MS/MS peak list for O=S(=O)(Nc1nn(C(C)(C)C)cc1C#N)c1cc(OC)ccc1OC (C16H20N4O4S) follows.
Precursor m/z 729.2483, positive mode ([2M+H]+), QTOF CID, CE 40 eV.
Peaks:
<mz>109.065 309.065</mz>
<y>8 100</y>
<annotation>"C7H9O+" "C12H13N4O4S+"</annotation>
